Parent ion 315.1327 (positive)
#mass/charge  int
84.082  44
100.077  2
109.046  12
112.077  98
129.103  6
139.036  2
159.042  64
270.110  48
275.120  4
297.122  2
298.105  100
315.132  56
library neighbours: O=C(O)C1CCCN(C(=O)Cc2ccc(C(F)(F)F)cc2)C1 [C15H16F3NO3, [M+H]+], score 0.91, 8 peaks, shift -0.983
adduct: [M+H]+
candidate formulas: C15H17F3N2O2 (+3.9 ppm), C9H20ClFN6O3 (-4.8 ppm), C14H28Cl2OS (+5.2 ppm), C11H24FN2O3PS (+7.9 ppm); 48 CHNOPSFCl formulas within 10 ppm
formula: C15H17F3N2O2
precursor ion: C15H18F3N2O2+
fragments: 298.105 C15H15F3NO2+, 275.120 C15H16FN2O2+, 270.110 C14H15F3NO+, 159.042 C8H6F3+, 129.103 C6H13N2O+, 112.077 C6H10NO+, 84.082 C5H10N+
neutral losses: H3N (ammonia) to 298.105; CH3NO (formamide (or NH3 + CO)) to 270.110
diagnostic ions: 84.082 = tetrahydropyridinium (piperidine type)
smiles: NC(=O)C1CCCN(C(=O)Cc2cccc(C(F)(F)F)c2)C1
instrument: Bruker timsTOF Pro 2
collision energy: stepped 20/40/60 eV
